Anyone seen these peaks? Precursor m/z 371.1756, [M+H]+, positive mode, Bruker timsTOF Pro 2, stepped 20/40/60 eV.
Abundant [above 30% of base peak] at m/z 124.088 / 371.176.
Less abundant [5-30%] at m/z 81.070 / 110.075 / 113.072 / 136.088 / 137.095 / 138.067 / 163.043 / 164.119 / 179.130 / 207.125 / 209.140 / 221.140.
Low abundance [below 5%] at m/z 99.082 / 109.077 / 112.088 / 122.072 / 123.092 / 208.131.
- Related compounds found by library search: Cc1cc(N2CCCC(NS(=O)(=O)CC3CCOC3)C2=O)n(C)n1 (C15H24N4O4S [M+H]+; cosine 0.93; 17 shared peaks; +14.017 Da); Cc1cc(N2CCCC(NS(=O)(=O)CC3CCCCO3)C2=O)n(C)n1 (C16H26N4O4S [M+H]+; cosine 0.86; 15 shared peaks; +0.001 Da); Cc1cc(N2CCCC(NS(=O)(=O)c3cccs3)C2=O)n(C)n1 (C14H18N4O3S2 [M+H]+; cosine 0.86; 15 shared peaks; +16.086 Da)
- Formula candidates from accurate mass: C16H26N4O4S (+2.3 ppm), C19H22F4N2O (+4.0 ppm), C19H28FO4P (-7.0 ppm); 72 CHNOPSFCl formulas within 10 ppm
- What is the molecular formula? C16H26N4O4S
- Peak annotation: 209.140 C10H17N4O+; 207.125 C10H15N4O+; 164.119 C9H14N3+; 163.043 C6H11O3S+; 136.088 C7H10N3+; 124.088 C6H10N3+; 113.072 C5H9N2O+; 81.070 C6H9+
- Please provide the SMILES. Cc1cc(N2CCCC(NS(=O)(=O)CC3CCOCC3)C2=O)n(C)n1
